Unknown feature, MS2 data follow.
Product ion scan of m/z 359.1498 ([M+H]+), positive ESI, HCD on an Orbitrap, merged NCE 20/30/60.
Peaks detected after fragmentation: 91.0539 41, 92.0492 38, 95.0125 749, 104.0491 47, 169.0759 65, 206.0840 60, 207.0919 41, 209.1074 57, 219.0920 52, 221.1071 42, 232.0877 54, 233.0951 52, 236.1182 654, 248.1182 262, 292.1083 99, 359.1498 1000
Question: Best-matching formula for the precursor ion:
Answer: C21H19N4O2+
Question: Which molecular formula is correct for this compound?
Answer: C21H18N4O2
Question: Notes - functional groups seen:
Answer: amide, benzene ring, furan, pyrazole
Question: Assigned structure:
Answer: Cc1ccccc1-n1nc2c(c1-n1cccc1)CN(C(=O)c1ccco1)C2
